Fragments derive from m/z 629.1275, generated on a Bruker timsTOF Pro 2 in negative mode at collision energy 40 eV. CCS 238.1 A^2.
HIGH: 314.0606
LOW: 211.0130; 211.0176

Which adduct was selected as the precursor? [2M-H]-
Proposed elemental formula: C15H13N3O3S
Equivalents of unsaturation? 11
Assigned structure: C(=O)(Nc1ccc(C)c(S(N)(=O)=O)c1)c1cccc(C#N)c1
